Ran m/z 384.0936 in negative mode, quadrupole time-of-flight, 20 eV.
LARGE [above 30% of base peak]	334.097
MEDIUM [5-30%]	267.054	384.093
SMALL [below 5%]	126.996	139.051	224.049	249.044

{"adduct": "[M-H]-", "formula": "C17H18ClF2N3O3", "fragments": "334.097 C16H17ClN3O3-", "rdbe": "9", "groups": "amide; benzene ring; aryl chloride", "smiles": "C(NC(=O)c1cc(Cl)ccc1OC(F)F)(c1nc(C2CC2)no1)C(C)C"}
